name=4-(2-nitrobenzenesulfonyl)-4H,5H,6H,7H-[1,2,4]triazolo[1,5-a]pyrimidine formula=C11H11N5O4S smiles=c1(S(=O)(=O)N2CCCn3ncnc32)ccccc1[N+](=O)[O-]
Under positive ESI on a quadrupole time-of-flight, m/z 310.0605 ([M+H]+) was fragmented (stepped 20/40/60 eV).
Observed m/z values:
>30% | 123.0668 / 124.0743 / 310.0610
5-30% | 70.0399 / 82.0399 / 96.0554 / 97.0632 / 109.0510
<5% | 84.0554
Collision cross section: 156.4
